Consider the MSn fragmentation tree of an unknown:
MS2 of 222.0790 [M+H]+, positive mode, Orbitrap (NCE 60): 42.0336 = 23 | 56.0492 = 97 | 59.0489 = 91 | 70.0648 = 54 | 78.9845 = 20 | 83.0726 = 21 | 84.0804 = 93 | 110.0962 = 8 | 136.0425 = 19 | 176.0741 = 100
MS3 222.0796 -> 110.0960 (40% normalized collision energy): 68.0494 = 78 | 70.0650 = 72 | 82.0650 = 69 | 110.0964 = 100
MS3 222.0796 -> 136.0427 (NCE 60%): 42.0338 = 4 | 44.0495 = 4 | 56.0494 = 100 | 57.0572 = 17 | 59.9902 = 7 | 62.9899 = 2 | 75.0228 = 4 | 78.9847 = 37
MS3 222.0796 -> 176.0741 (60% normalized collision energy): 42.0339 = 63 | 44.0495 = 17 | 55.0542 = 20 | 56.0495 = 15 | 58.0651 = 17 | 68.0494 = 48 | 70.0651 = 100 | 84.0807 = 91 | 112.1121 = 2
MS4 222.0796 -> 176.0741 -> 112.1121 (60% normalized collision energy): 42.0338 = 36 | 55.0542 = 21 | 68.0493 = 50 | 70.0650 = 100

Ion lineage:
C8H16NO4S+ -(CH4O4S)-> C7H12N+
C8H16NO4S+ -(C4H6O2)-> C4H10NO2S+
C8H16NO4S+ -(CH2O2)-> C7H14NO2S+ -(O2S)-> C7H14N+
Q: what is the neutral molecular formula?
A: C8H15NO4S
Q: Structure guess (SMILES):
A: N1(C(C)(C)C(=O)O)CCS(=O)(=O)CC1
